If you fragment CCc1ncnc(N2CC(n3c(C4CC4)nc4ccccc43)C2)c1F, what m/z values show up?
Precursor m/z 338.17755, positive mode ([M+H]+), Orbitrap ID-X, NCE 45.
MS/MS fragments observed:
98.03970:3
125.05054:88 [C6H6FN2+]
152.06152:5 [C7H7FN3+]
165.06949:12
170.07224:34 [C10H8N3+]
171.09152:3 [C11H11N2+]
180.09291:100 [C9H11FN3+]
185.10722:14 [C12H13N2+]
338.17786:3 [C19H21FN5+]
